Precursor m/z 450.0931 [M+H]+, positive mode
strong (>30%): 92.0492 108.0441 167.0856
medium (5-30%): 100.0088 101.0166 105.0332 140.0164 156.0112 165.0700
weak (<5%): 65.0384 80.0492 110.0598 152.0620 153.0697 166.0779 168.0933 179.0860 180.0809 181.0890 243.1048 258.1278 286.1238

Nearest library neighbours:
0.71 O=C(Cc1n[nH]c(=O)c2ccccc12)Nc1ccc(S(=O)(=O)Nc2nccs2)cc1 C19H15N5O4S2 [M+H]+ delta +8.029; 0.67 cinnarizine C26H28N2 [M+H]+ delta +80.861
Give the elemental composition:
C23H19N3O3S2
Annotated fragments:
167.0856 C13H11+; 165.0700 C13H9+; 156.0112 C6H6NO2S+; 140.0164 C6H6NOS+; 105.0332 C7H5O+; 101.0166 C3H5N2S+; 100.0088 C3H4N2S+; 92.0492 C6H6N+
Tentative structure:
O=C(Nc1ccc(S(=O)(=O)Nc2nccs2)cc1)C(c1ccccc1)c1ccccc1
MS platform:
Orbitrap ID-X
Collision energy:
NCE 60%
